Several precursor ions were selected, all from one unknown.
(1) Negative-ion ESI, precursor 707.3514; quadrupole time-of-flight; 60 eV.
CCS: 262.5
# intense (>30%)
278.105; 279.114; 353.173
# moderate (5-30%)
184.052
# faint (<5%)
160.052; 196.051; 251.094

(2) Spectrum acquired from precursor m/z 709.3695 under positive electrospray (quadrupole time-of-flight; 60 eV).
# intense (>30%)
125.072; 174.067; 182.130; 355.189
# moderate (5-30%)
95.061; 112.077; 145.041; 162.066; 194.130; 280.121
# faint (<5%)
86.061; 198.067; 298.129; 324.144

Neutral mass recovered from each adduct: 354.1793 from 707.3514 as [2M-H]-; 354.1811 from 709.3695 as [2M+H]+.
Q: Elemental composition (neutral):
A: C18H22N6O2
Q: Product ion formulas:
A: from the [2M+H]+ precursor, 355.189 C18H23N6O2+, 182.130 C9H16N3O+, 174.067 C9H8N3O+, 125.072 C6H9N2O+, 112.077 C6H10NO+
Q: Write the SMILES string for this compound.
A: CN1CCOC(CNc2nc3ccccc3c(=O)[nH]2)C1c1ccnn1C
